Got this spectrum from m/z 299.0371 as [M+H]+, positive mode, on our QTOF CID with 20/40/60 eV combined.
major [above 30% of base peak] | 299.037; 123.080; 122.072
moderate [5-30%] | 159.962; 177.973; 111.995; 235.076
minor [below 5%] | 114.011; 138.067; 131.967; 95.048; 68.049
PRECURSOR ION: C11H12ClN4O2S+
FORMULA: C11H11ClN4O2S
RDBE: 8
SMILES: O=S(=O)(Cc1nc(C2CC2)n[nH]1)c1ccc(Cl)cn1
